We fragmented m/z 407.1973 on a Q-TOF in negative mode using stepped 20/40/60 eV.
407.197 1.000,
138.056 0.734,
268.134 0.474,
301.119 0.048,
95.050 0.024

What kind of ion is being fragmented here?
[M-H]-
Empirical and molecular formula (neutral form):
C24H28N2O4
Major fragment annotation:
301.119 C16H17N2O4-, 268.134 C17H18NO2-, 138.056 C7H8NO2-
Enter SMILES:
Cc1cc(C(=O)NCC(NC(=O)c2cc(C)oc2C)C(C)c2ccccc2)c(C)o1
